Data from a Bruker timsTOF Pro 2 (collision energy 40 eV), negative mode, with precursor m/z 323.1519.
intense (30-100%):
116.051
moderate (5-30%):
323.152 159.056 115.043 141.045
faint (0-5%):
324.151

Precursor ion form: [M-H]-. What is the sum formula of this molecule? C18H20N4O2. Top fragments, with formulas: 159.056 C9H7N2O-, 141.045 C9H5N2-, 116.051 C8H6N-, 115.043 C8H5N-. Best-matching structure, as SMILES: Cn1cc(C2OCCCC2NC(=O)c2ccc3[nH]ccc3c2)cn1.
